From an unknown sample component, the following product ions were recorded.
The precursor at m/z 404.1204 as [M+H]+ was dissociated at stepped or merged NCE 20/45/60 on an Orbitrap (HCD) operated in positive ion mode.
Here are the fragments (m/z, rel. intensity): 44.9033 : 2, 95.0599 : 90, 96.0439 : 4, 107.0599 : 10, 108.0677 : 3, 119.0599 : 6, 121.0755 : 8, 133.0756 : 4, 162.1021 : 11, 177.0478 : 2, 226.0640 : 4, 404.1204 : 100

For [M+H]+ the neutral molecule weighs 404.1204 - 1.0073 = 403.1131.
Accurate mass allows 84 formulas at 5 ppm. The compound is C18H21N5O2S2 (-1.3 ppm, 11 rings plus double bonds).
Candidate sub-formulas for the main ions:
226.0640 C9H12N3O2S+, loss of C9H10N2S
162.1021 C9H12N3+, loss of C9H10N2O2S2
133.0756 C8H9N2+, loss of C10H13N3O2S2
121.0755 C7H9N2+, loss of C11H13N3O2S2
119.0599 C7H7N2+, loss of C11H15N3O2S2
108.0677 C6H8N2+, loss of C12H14N3O2S2
107.0599 C6H7N2+, loss of C12H15N3O2S2
95.0599 C5H7N2+, loss of C13H15N3O2S2
Bond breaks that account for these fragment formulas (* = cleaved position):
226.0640 *S(=O)(=O)N1CCN(c2ccccn2)CC1
162.1021 *N1CCN(c2ccccn2)CC1
95.0599 *c1ccnn1CC
Result: 1-{[4-(1-ETHYL-1H-PYRAZOL-5-YL)THIOPHEN-2-YL]SULFONYL}-4-(PYRIDIN-2-YL)PIPERAZINE | C18H21N5O2S2 | CCn1nccc1-c1csc(S(=O)(=O)N2CCN(c3ccccn3)CC2)c1
